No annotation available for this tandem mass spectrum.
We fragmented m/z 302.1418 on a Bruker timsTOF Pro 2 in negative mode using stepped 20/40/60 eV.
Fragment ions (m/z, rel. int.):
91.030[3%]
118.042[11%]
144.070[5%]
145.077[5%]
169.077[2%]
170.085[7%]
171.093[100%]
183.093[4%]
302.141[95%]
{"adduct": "[M-H]-", "formula": "C18H17N5", "smiles": "Cc1ccc2[nH]c(C3CCCN3c3ccc(C#N)cn3)nc2c1"}
